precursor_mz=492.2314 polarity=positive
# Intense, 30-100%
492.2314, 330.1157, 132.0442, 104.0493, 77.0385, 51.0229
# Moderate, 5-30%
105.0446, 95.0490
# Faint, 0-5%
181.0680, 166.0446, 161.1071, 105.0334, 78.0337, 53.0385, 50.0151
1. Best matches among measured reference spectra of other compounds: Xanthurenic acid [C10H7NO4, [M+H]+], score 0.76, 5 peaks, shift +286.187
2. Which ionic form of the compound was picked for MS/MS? [M+H]+
3. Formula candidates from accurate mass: C20H29N9O6 (+0.1 ppm), C28H33N3O3S (-0.3 ppm), C21H30FN9O2S (+2.9 ppm), C28H30FN3O4 (+4.3 ppm); 107 CHNOPSFCl formulas within 5 ppm
4. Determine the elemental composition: C28H33N3O3S
5. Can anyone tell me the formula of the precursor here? C28H34N3O3S+
6. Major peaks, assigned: 132.0442 C8H6NO+, 104.0493 C7H6N+, 77.0385 C6H5+
7. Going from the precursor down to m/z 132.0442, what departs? C20H28N2O2S
8. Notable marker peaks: 105.0334 = benzoyl, 77.0385 = phenyl
9. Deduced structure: CC(C)(C)c1ccc(S(=O)(=O)NCc2ccc(C(=O)N3CCN(c4ccccc4)CC3)cc2)cc1
10. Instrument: Orbitrap ID-X, MSn scans merged into one pseudo-MS2
11. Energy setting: merged NCE 20/30/40/60
